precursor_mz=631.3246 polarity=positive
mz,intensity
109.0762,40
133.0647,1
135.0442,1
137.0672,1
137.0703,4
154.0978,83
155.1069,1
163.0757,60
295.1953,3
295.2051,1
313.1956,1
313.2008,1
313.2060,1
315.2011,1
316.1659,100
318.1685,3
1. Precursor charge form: [2M+H]+
2. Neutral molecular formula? C17H21N3O3
3. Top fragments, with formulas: 316.1659 C17H22N3O3+, 163.0757 C10H11O2+, 154.0978 C7H12N3O+
4. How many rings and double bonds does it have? 9
5. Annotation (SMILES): Cc1n[nH]c(C)c1CC(=O)NC(C)(C)c1ccc2c(c1)OCO2
6. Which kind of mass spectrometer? Bruker timsTOF Pro 2
7. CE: 60 eV
8. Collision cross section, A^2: 245.4
